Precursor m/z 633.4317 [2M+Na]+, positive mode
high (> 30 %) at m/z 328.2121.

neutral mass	305.2216
formula	C16H27N5O
smiles	CCCC1(CCC)CCCN1C(=O)c1nc2n(n1)CCCN2
instrument	Bruker timsTOF Pro 2
collision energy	60 eV
ccs	261.4
